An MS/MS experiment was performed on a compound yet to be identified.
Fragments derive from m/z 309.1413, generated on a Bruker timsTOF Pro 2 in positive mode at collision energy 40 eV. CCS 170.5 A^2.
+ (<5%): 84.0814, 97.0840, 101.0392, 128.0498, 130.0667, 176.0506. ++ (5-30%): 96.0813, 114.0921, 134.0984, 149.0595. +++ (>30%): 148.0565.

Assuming [M+H]+, subtracting the adduct gives 309.1413 - 1.0073 = 308.1340 Da for the neutral.
A 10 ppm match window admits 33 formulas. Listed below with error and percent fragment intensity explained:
C16H18F2N2O2 +1.3 ppm, 99%
C11H16N8O3 -1.7 ppm, 99%
C19H17FN2O +5.0 ppm, 93%
C16H21FN2OS -6.0 ppm, 93%
C9H15F3N8O +6.3 ppm, 98%
No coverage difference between C16H18F2N2O2 and C11H16N8O3 was observed; formula = C16H18F2N2O2 (+1.3 ppm, RDBE 8).
Can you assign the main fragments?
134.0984 C6H13FNO+, loss of C10H6FNO
114.0921 C6H12NO+, loss of C10H7F2NO
96.0813 C6H10N+, loss of C10H9F2NO2
84.0814 C5H10N+, loss of C11H9F2NO2; tetrahydropyridinium (piperidine type)
Substructure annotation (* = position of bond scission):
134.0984 *N1CCCC(F)(CO)C1
114.0921 *N1CCCC(*)(CO)C1
Note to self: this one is O=C(Cc1c[nH]c2cc(F)ccc12)N1CCCC(F)(CO)C1, C16H18F2N2O2.
